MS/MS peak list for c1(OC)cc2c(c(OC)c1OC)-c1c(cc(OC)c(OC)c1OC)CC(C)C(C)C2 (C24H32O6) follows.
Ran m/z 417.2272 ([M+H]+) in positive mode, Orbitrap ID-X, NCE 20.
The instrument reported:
119.0852 3
316.1314 49 C18H20O5+
347.1499 32 C19H23O6+
386.2099 4 C23H30O5+
402.2053 12 C23H30O6+
417.2289 100 C24H33O6+
